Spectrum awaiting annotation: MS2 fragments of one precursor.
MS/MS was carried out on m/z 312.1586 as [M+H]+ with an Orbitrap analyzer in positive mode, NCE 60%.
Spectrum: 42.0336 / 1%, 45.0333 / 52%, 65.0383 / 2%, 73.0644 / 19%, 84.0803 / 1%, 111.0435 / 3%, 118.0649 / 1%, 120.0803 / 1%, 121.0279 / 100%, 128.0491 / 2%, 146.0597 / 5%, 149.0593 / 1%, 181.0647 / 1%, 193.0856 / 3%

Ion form [M+H]+; neutral M computed as 312.1586 - 1.0073 = 311.1513.
Neutral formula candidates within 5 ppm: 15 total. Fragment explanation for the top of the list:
C13H22N5O2P +0.7 ppm, 98%
C12H18FN7O2 +2.3 ppm, 98%
C19H21NO3 -2.6 ppm, 100%
C12H21N7OS -4.8 ppm, 45%
Equal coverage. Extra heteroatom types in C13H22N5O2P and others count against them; C19H21NO3 stands (-2.6 ppm, RDBE 10).
Candidate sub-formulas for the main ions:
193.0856 C11H13O3+, loss of C8H9N
146.0597 C9H8NO+, loss of C10H14O2
121.0279 C7H5O2+, loss of C12H17NO
73.0644 C4H9O+, loss of C15H13NO2
45.0333 C2H5O+, loss of C17H17NO2
Which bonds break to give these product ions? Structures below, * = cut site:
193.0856 *C(=O)c1ccc(OCCOCC)cc1
146.0597 *C(=O)N1CCc2ccccc21
121.0279 *Oc1ccc(C(*)=O)cc1
73.0644 *CCOCC
Our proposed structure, CCOCCOc1ccc(C(=O)N2CCc3ccccc32)cc1, matches the formula C19H21NO3.
